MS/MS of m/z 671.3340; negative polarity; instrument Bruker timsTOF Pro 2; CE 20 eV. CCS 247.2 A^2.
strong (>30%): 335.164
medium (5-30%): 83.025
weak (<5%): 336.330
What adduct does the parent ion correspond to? [2M-H]-. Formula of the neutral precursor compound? C15H21FN6O2. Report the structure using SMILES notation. CCc1cc(C(=O)NCC2CC(F)CN2Cc2noc(C)n2)[nH]n1.
